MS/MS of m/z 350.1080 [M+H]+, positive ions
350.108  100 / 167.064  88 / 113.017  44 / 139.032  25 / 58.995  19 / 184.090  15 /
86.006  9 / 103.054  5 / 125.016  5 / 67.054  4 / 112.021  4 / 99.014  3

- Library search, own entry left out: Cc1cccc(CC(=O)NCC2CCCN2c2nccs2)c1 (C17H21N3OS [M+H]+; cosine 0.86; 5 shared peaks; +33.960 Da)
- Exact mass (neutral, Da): 349.1016
- Possible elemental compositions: C17H20ClN3OS (-2.4 ppm), C12H14F3N5O4 (+2.7 ppm), C10H16F5N5OS (+3.3 ppm); 41 CHNOPSFCl formulas within 5 ppm
- Elemental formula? C17H20ClN3OS
- Main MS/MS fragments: 184.090 C8H14N3S+, 167.064 C8H11N2S+, 139.032 C6H7N2S+, 125.016 C5H5N2S+, 113.017 C4H5N2S+, 103.054 C8H7+, 86.006 C3H4NS+, 67.054 C5H7+
- Output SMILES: O=C(CCc1cccc(Cl)c1)NCC1CCCN1c1nccs1
- Instrument: Orbitrap ID-X, MSn scans merged into one pseudo-MS2
- Which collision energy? stepped or merged NCE 20/40/45/60
